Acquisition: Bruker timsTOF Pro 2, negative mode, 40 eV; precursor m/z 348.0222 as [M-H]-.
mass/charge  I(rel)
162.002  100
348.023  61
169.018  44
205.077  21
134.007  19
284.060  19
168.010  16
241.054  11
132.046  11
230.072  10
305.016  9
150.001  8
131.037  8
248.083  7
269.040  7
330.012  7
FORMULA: C15H12ClN3O3S
PRECURSOR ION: C15H11ClN3O3S-
FRAGMENTS: 305.016 C14H10ClN2O2S-, 169.018 C7H6ClN2O-, 162.002 C8H4NOS-, 150.001 C7H4NOS-, 134.007 C7H4NS-
NEUTRAL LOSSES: CHNO (isocyanic acid) to 305.016
NAME: 2-chloro-4-(5-cyano-2-methylbenzenesulfonamido)benzamide
SMILES: Cc1ccc(C#N)cc1S(=O)(=O)Nc1ccc(C(N)=O)c(Cl)c1
